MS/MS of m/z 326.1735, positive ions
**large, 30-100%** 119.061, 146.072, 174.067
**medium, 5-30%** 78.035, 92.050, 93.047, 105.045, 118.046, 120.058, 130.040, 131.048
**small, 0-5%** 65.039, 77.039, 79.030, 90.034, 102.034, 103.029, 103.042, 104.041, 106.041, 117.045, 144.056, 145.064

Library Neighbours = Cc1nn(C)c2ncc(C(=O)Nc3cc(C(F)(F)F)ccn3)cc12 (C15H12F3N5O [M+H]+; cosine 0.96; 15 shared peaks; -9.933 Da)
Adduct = [M+H]+
Formula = C16H19N7O
Precursor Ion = C16H20N7O+
Smiles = Cc1nn(C)c2ncc(C(=O)N3CCCCC3c3nc[nH]n3)cc12
Instrument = Bruker timsTOF Pro 2
Collision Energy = 60 eV
Ccs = 179.7
